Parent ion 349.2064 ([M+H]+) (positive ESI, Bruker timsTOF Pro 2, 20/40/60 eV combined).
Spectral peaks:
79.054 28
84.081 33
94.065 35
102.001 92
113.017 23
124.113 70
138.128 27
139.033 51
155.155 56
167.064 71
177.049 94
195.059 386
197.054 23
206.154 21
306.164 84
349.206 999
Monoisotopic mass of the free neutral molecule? 348.1984. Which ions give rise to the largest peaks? 306.164 C16H24N3OS+; 195.059 C9H11N2OS+; 177.049 C9H9N2S+; 167.064 C8H11N2S+; 155.155 C9H19N2+; 139.033 C6H7N2S+; 124.113 C8H14N+; 94.065 C6H8N+. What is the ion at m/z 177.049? C9H9N2S+. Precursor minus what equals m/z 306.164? C2H5N. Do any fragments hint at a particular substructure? 84.081 = tetrahydropyridinium (piperidine type). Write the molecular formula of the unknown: C18H28N4OS. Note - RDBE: 7. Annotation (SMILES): CN1CCCC1C1CCCN1C(=O)C1CCCN(c2nccs2)C1.
